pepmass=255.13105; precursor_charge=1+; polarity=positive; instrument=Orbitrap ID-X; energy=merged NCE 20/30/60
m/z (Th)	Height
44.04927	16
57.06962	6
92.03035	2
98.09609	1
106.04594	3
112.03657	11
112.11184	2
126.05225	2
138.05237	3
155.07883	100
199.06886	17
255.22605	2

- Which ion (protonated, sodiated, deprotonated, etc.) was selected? [M+H]+
- Calc. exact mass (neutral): 254.1242
- Elemental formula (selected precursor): C10H18F3N2O2+
- What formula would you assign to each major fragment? 199.06886 C6H10F3N2O2+, 155.07883 C5H10F3N2+, 112.03657 C3H5F3N+, 57.06962 C4H9+, 44.04927 C2H6N+
- Which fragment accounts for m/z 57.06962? C4H9+
- NEUTRAL_LOSSES: C4H8 (butene) to 199.06886; C5H8O2 (C5H8O2 (Boc group as isobutene + CO2)) to 155.07883
- Signature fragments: 57.06962 = butyl cation
- Composition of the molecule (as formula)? C10H17F3N2O2
- Total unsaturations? 2
- Groups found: secondary amine; carbamate; piperazine; trifluoromethyl
- Proposed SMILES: CC(C)(C)OC(=O)N1CCNC(C(F)(F)F)C1
